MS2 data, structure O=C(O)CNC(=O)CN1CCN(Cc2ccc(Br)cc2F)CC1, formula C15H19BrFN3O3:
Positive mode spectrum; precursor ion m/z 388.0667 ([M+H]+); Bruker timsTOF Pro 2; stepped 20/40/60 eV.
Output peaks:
70.0651 8
84.0685 7
97.0758 18
98.0840 6
99.0921 21
107.0294 6
108.0363 16
186.9553 100
200.1030 5
241.9969 7
285.0398 27
286.0494 2
388.0672 87
CCS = 176.8
